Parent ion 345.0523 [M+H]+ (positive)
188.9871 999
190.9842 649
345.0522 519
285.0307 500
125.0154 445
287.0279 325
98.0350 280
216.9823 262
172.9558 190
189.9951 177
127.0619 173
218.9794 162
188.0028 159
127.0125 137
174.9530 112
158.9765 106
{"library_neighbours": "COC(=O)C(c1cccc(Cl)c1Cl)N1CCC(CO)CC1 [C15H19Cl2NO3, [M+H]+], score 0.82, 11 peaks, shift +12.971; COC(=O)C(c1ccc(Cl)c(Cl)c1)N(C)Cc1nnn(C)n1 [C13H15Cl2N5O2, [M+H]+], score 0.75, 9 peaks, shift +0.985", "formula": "C13H14Cl2N4O3", "smiles": "COC(=O)C(c1ccc(Cl)c(Cl)c1)N(C)Cc1nc(=O)[nH][nH]1", "instrument": "Bruker timsTOF Pro 2", "collision_energy": "20/40/60 eV combined", "ccs": "176.9"}
